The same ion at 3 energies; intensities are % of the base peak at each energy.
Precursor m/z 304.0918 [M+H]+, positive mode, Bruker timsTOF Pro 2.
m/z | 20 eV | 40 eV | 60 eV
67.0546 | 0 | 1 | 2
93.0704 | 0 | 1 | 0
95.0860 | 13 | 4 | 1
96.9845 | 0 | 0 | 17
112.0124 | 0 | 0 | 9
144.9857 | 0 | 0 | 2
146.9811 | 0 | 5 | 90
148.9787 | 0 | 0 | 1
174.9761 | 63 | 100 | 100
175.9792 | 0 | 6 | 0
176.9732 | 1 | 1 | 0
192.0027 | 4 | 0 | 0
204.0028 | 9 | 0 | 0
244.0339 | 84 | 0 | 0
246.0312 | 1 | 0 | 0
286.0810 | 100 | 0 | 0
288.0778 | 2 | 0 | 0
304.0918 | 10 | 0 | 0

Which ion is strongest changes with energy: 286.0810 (C14H15ClF2NO+) at the low end, 174.9761 (C7H2ClF2O+) at the high end.
List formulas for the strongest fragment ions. 286.0810 C14H15ClF2NO+, 244.0339 C11H9ClF2NO+, 174.9761 C7H2ClF2O+, 146.9811 C6H2ClF2+, 95.0860 C7H11+. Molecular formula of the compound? C14H16ClF2NO2. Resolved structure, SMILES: c1(C(=O)N2CCCC2CC(C)O)cc(F)c(Cl)cc1F.
